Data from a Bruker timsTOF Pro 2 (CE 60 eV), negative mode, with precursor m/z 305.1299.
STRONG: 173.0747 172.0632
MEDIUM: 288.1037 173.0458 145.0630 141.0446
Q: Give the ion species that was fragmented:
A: [M-H]-
Q: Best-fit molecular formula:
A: C19H18N2O2
Q: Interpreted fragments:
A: 288.1037 C19H14NO2-, 172.0632 C10H8N2O-, 141.0446 C9H5N2-
Q: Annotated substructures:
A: benzene ring; pyrimidine
Q: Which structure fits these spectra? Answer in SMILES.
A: Cc1ccc2nc(CCc3ccc4c(c3)CCO4)[nH]c(=O)c2c1
